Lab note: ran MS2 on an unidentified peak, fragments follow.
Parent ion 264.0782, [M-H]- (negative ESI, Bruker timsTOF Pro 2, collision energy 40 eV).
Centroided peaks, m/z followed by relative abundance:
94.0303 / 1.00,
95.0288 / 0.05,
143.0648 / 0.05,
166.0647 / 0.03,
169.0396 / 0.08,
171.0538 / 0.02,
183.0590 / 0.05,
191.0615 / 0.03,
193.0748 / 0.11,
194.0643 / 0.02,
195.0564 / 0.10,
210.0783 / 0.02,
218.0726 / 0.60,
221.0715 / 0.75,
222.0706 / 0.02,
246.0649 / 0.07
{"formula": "C15H11N3O2", "smiles": "O=C(Nc1cnc2ccccc2c1)c1ccc(O)nc1"}
